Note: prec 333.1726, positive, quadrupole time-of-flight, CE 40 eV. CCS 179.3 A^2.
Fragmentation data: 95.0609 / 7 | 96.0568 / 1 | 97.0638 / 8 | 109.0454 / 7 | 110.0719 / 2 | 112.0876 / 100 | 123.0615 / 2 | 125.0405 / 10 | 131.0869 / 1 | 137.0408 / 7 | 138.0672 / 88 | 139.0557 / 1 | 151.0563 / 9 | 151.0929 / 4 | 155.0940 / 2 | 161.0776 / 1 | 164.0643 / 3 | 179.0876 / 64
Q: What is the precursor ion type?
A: [M+H]+
Q: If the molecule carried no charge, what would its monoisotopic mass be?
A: 332.1649
Q: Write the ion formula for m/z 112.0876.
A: C5H10N3+
Q: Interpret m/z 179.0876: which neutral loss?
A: C6H10N4O
Q: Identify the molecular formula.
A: C17H21FN4O2
Q: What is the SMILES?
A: C1(C)(C)CC(NC(=O)Nc2cc(C)nn2C)c2ccc(F)cc2O1
